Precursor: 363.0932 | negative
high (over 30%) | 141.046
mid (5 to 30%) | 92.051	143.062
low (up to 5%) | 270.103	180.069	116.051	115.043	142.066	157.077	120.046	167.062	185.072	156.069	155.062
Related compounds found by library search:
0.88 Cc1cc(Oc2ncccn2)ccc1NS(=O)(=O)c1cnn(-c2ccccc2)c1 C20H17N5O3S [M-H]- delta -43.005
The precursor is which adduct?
[M-H]-
Determine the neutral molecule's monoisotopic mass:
364.0994
What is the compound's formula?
C19H16N4O2S
Write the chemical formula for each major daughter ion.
143.062 C9H7N2-, 141.046 C9H5N2-, 92.051 C6H6N-
How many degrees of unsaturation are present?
14
Which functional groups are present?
aniline nitrogen; sulfonamide; benzene ring; pyrazole
Compound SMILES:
O=S(=O)(Nc1ccc(-c2ccc[nH]2)cc1)c1cnn(-c2ccccc2)c1
Substance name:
1-phenyl-N-[4-(1H-pyrrol-2-yl)phenyl]-1H-pyrazole-4-sulfonamide
Which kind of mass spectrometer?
Bruker timsTOF Pro 2
Energy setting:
60 eV
CCS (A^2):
191.6
